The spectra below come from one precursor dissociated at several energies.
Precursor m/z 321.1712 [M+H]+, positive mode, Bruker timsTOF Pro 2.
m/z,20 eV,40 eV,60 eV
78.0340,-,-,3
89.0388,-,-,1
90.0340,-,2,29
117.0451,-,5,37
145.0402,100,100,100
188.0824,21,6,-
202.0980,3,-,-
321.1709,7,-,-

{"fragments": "188.0824 C10H10N3O+, 145.0402 C8H5N2O+, 117.0451 C7H5N2+", "formula": "C19H20N4O", "smiles": "CN1CCN(C(=O)c2cnn3ccccc23)C(c2ccccc2)C1", "name": "4-methyl-2-phenyl-1-{pyrazolo[1,5-a]pyridine-3-carbonyl}piperazine"}
